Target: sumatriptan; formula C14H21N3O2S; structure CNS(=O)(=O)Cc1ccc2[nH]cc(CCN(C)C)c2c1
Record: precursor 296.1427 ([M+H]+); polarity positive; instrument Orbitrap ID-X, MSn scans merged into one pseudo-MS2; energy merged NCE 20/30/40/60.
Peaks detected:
high, >30%	58.0650 [C3H8N+]	156.0807 [C11H10N+]	157.0885 [C11H11N+]
mid, 5-30%	143.0729 [C10H9N+]	158.0963 [C11H12N+]	201.1388 [C13H17N2+]	251.0849 [C12H15N2O2S+]	296.1432 [C14H22N3O2S+]
low, <5%	42.0338 [C2H4N+]	115.0541 [C9H7+]	128.0619 [C10H8+]	129.0698 [C10H9+]	130.0651 [C9H8N+]	154.0650 [C11H8N+]
